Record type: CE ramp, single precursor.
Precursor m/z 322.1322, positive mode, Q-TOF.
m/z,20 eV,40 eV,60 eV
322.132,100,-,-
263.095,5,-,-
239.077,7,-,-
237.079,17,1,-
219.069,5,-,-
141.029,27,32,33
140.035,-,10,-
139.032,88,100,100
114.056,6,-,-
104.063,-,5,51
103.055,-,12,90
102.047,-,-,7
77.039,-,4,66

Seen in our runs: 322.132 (C16H21ClN3O2+) tops the low-energy scan, 139.032 (C8H8Cl+) tops the high-energy scan.
adduct: [M+H]+
fragments: 139.032 C8H8Cl+, 104.063 C8H8+, 103.055 C8H7+, 77.039 C6H5+
formula: C16H20ClN3O2
smiles: Cc1cc(Cl)cc(CNC2COCC2Oc2cnn(C)c2)c1
